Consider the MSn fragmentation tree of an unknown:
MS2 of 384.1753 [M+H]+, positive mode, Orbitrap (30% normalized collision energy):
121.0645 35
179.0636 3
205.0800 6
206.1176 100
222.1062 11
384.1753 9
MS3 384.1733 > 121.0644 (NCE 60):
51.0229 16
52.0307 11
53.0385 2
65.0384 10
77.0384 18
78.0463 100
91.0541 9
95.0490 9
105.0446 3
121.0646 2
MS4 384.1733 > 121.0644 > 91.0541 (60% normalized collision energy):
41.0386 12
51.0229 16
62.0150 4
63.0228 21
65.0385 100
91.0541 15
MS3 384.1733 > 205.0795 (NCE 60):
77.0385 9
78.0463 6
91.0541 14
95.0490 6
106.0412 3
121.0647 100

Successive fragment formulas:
C21H26N3O2S+ -(C13H17N3OS)-> C8H9O+ -(CH2O)-> C7H7+
C21H26N3O2S+ -(C10H13NO2)-> C11H13N2S+
Formula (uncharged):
C21H25N3O2S
SMILES:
COc1ccc(CCC(=O)NCCn2nc(C)c(-c3cccs3)c2C)cc1
